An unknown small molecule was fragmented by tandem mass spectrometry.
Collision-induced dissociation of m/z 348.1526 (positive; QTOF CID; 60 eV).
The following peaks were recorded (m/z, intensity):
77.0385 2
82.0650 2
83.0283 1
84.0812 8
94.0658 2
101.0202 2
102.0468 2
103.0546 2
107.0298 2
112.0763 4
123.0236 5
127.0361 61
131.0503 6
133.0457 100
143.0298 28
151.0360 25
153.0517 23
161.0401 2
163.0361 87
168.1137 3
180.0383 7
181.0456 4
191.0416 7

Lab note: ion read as [M+H]+, so M = 348.1526 - 1.0073 = 347.1453 Da.
61 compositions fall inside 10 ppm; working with C18H19F2N3O2 (+2.3 ppm; RDBE 10).
Major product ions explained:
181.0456 C10H7F2O+, loss of C8H13N3O
163.0361 C10H5F2+, loss of C8H15N3O2
153.0517 C9H7F2+, loss of C9H13N3O2
151.0360 C9H5F2+, loss of C9H15N3O2
127.0361 C7H5F2+, loss of C11H15N3O2
112.0763 C6H10NO+, loss of C12H10F2N2O
84.0812 C5H10N+, loss of C13H10F2N2O2; tetrahydropyridinium (piperidine type)
Which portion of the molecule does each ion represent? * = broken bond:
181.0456 *C(=O)C1CC1c1cccc(F)c1F
153.0517 *C1CC1c1cccc(F)c1F
151.0360 *C1CC1c1cccc(F)c1F
127.0361 *C(*)c1cccc(F)c1F
The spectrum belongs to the C18H19F2N3O2 compound C1(c2nc(C)no2)CCN(C(=O)C2CC2c2cccc(F)c2F)CC1.
